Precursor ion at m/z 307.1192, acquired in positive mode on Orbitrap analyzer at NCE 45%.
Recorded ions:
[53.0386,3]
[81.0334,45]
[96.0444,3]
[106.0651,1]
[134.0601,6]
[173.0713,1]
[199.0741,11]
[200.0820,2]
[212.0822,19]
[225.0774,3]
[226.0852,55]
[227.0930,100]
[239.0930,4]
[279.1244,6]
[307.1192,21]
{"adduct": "[M+H]+", "formula": "C17H14N4O2", "name": "IRAK inhibitor 2", "smiles": "Oc1ccc(-c2cnc3ccc(NCc4ccco4)nn23)cc1"}
